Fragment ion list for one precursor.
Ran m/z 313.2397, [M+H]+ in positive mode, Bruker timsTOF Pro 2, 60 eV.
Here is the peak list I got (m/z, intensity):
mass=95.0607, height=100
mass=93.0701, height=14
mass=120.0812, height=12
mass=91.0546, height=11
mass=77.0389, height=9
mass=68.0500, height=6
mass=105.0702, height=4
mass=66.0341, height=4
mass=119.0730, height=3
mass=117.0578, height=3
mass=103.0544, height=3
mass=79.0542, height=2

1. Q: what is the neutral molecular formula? C19H28N4
2. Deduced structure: C1CN(Cc2ccc(CNCc3c[nH]nc3C)cc2)CCC1C
